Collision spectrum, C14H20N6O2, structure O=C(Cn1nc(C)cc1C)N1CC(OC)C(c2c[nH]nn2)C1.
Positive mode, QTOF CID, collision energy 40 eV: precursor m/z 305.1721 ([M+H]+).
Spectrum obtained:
strong (>30%): 109.0766
medium (5-30%): 107.0610 121.0766 110.0743 80.0504 82.0662 108.0684
weak (<5%): 79.0552
CCS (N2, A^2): 167.4
